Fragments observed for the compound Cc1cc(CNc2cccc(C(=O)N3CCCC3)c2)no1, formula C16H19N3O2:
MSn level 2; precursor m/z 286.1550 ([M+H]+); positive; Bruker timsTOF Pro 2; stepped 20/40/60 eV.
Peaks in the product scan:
92.0497 34 C6H6N+
93.0578 43 C6H7N+
104.0501 49 C7H6N+
106.0656 49 C7H8N+
132.0459 55 C8H6NO+
134.0607 42 C8H8NO+
143.0617 62 C9H7N2+
144.0689 104 C9H8N2+
145.0766 39 C9H9N2+
159.0921 30 C10H11N2+
161.0717 27 C9H9N2O+
172.0642 111 C10H8N2O+
187.0876 40 C11H11N2O+
203.1188 209 C12H15N2O+
215.0823 999 C12H11N2O2+
233.0928 21
286.1555 219 C16H20N3O2+
Collision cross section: 165.6
